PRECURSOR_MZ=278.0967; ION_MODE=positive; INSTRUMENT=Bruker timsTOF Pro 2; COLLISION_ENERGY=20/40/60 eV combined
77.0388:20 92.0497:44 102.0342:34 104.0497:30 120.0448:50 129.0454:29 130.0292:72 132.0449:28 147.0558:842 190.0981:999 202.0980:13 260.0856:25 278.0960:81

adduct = [M+H]+
candidate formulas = C8H18F2NO5P (+1.3 ppm), C13H12F5N (+1.6 ppm), C13H15N3O2S (+3.3 ppm); 32 CHNOPSFCl formulas within 10 ppm
formula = C13H15N3O2S
diagnostic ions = 77.0388 = phenyl
smiles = CSCC(=O)N(C)Cc1nc2ccccc2c(=O)[nH]1
